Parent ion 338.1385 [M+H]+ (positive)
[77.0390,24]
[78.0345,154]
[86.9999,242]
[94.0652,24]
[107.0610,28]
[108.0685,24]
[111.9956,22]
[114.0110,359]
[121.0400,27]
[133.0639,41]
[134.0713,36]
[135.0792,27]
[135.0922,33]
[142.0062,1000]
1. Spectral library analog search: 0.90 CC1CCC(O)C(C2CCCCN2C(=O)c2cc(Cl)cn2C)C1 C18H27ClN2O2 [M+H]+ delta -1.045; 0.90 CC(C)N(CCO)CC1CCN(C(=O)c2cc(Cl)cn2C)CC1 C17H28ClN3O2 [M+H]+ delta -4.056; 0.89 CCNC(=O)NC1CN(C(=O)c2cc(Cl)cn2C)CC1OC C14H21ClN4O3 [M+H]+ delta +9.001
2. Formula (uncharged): C15H20ClN5O2
3. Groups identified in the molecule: amide, methoxy, piperidine, aryl chloride
4. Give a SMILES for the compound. COCc1n[nH]c(C2CCCCN2C(=O)c2cc(Cl)cn2C)n1
5. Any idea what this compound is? 1-(4-chloro-1-methyl-1H-pyrrole-2-carbonyl)-2-[3-(methoxymethyl)-1H-1,2,4-triazol-5-yl]piperidine
6. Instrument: Bruker timsTOF Pro 2
7. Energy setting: 60 eV
8. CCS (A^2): 180.5
